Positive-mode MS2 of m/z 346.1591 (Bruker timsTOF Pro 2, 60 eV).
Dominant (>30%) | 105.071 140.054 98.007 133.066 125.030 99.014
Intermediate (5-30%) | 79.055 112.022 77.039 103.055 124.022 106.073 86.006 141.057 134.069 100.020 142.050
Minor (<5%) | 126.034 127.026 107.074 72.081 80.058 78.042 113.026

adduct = [M+H]+
formula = C18H23N3O2S
name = 2-[(3,5-dimethylphenyl)formamido]-N-[2-(1,3-thiazol-2-yl)butan-2-yl]acetamide
smiles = CCC(C)(NC(=O)CNC(=O)c1cc(C)cc(C)c1)c1nccs1
